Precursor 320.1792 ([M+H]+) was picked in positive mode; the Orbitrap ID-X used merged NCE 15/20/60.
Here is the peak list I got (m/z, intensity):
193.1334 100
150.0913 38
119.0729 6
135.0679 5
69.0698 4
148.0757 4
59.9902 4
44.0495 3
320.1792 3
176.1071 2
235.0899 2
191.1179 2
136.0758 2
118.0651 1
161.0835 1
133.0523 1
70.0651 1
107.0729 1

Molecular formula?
C17H25N3OS
Tentative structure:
COc1cccc(N2CCN(C(=S)NC3CCCC3)CC2)c1
What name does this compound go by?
N-cyclopentyl-4-(3-methoxyphenyl)piperazine-1-carbothioamide
